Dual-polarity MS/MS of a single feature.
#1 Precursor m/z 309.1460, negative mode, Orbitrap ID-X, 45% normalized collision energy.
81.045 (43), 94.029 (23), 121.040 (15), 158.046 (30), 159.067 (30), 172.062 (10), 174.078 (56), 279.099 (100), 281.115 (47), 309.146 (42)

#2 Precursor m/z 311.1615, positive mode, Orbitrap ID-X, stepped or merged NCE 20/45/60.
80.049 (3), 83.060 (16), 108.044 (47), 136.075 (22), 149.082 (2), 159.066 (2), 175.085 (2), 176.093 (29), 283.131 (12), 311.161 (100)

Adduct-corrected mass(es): 310.1533 from 309.1460 as [M-H]-; 310.1542 from 311.1615 as [M+H]+.
{"formula": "C16H18N6O", "fragments": "from the [M-H]- precursor, 281.115 C14H13N6O-, 279.099 C14H11N6O-, 174.078 C8H8N5-, 159.067 C8H7N4-, 81.045 C4H5N2-", "smiles": "CCOc1ccc(CNc2cc(-n3ccnc3C)ncn2)cn1", "name": "N-[(6-ethoxypyridin-3-yl)methyl]-6-(2-methyl-1H-imidazol-1-yl)pyrimidin-4-amine"}
